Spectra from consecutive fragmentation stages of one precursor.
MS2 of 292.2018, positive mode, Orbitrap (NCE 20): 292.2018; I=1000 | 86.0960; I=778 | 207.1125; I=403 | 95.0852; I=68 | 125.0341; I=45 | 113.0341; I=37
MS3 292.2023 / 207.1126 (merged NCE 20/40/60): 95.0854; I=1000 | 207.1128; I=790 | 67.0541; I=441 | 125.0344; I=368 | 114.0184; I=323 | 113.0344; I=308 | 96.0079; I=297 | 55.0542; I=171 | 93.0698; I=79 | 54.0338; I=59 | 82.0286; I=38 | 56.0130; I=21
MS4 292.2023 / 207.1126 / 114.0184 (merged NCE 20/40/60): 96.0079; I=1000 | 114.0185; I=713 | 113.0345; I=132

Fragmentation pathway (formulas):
C16H26N3O2+, minus C5H11N gives C11H15N2O2+
Adduct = [M+H]+
Formula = C16H25N3O2
Smiles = C1CCCN(C2(CNC(=O)c3ccon3)CCCCC2)C1
